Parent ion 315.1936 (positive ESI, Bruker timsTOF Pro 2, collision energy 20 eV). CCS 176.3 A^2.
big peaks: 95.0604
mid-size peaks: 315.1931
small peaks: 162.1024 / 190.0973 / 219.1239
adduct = [M+H]+
neutral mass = 314.1855
formula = C16H22N6O
fragments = 219.1239 C11H15N4O+, 190.0973 C10H12N3O+, 95.0604 C5H7N2+
smiles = CN(Cc1cnn(C)c1)C(=O)C1CCCN(c2cnccn2)C1
